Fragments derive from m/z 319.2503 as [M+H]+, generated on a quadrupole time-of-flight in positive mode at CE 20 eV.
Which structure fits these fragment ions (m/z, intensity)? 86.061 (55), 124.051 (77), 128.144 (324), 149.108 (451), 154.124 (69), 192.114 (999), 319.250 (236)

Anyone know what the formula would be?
C18H30N4O
Give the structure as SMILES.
CC(C)N(CC1CCC1)C(=O)NCc1ccn(C2CCCC2)n1
